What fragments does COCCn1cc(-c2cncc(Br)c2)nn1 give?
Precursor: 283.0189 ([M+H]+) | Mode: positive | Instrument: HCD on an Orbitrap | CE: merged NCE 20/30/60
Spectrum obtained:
strong (>30%): 118.052 195.963 196.971 283.019 [C10H12BrN4O+]
medium (5-30%): 59.049 [C3H7O+] 90.034 91.041 117.044 144.068 156.952 [C5H4BrN+] 222.987 239.989
weak (<5%): 117.057 135.055 143.060 169.960 184.983 208.971 209.979 224.966
